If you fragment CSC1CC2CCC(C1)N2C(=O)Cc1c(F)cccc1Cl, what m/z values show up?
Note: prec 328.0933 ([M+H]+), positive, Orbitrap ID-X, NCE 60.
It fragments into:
big peaks (above 30% of base peak): m/z 110.096 [C7H12N+]; 143.006 [C7H5ClF+]
mid-size peaks (5-30%): m/z 67.054 [C5H7+]; 68.049 [C4H6N+]; 93.070 [C7H9+]
small peaks (below 5%): m/z 55.054 [C4H7+]; 82.065 [C5H8N+]; 91.054 [C7H7+]
